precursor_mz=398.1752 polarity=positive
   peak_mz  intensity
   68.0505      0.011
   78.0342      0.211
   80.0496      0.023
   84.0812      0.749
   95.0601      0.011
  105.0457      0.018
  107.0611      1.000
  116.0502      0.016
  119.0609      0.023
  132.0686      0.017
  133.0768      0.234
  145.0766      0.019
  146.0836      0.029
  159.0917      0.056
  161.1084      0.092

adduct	[M+H]+
formula	C21H24ClN5O
smiles	CN(CCc1nc(-c2ccc(Cl)cc2)no1)C1CCN(c2ccccn2)CC1
instrument	Bruker timsTOF Pro 2
collision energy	60 eV
ccs	185.0
